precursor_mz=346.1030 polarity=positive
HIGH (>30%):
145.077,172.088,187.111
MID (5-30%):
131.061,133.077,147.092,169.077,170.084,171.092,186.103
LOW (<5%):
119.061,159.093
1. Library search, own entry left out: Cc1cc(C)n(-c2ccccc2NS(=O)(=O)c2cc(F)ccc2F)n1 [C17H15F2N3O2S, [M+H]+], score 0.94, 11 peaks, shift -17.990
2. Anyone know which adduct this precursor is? [M+H]+
3. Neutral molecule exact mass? 345.0947
4. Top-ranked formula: C17H16FN3O2S
5. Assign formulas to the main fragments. 186.103 C11H12N3+, 171.092 C11H11N2+, 170.084 C11H10N2+
6. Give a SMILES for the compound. Cc1cc(C)n(-c2ccccc2NS(=O)(=O)c2cccc(F)c2)n1
7. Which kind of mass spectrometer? Bruker timsTOF Pro 2
8. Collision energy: 40 eV
9. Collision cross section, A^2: 171.9
